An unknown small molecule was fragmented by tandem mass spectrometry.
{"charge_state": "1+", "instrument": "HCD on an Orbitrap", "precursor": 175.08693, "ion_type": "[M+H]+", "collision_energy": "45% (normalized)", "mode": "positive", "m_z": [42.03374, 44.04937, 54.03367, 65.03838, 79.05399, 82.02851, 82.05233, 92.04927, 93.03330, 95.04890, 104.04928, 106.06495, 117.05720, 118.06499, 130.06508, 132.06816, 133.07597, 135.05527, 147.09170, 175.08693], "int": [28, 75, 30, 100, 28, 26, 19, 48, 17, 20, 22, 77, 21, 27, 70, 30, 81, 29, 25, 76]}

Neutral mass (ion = [M+H]+): 175.08693 - 1.0073 = 174.0797 Da.
Entry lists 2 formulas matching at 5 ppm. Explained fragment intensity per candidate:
C10H10N2O +2.0 ppm, 100%
C7H11FN2O2 -4.6 ppm, 42%
C7H11FN2O2 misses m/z 133.07597; C10H10N2O gets it as C8H9N2+.
C10H10N2O (+2.0 ppm, RDBE 7) gives the best fit to the product ions.
Peak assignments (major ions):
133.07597 C8H9N2+, loss of C2H2O
130.06508 C9H8N+, loss of formamide (or NH3 + CO) (CH3NO)
106.06495 C7H8N+, loss of C3H3NO
92.04927 C6H6N+, loss of C4H5NO
44.04937 C2H6N+, loss of C8H5NO
Substructure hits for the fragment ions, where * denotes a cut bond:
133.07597 *C(C)=NN(*)c1ccccc1
92.04927 *N(*)c1ccccc1
What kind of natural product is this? Alkaloids > Anthranilic acid alkaloids
Which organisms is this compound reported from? Homo sapiens
It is edaravone, C10H10N2O; SMILES string CC1=NN(c2ccccc2)C(=O)C1.
